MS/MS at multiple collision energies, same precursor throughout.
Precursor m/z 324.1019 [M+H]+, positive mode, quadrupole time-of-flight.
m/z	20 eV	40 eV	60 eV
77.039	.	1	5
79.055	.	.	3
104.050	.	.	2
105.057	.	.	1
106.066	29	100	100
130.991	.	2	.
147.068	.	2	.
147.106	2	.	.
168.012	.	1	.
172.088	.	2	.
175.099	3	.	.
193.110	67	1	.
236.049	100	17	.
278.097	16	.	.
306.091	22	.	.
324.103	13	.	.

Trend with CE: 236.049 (C10H10N3O2S+) dominant early, 106.066 (C7H8N+) dominant late.
Question: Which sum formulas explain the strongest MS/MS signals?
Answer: 306.091 C14H16N3O3S+; 278.097 C13H16N3O2S+; 236.049 C10H10N3O2S+; 193.110 C11H15NO2+; 106.066 C7H8N+
Question: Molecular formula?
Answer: C14H17N3O4S
Question: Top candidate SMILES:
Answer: CCC(Cc1ccc(NS(=O)(=O)c2c[nH]cn2)cc1)C(=O)O
Question: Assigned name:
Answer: 2-{[4-(1H-imidazole-4-sulfonamido)phenyl]methyl}butanoic acid
